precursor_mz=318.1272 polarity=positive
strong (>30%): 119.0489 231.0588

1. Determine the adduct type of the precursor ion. [M+H]+
2. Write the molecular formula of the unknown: C16H19N3O2S
3. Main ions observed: 231.0588 C12H11N2OS+; 119.0489 C8H7O+
4. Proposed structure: Cc1cccc(C(=O)Nc2ncc(CN3CCOCC3)s2)c1
5. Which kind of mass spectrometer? Orbitrap ID-X
6. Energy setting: NCE 20
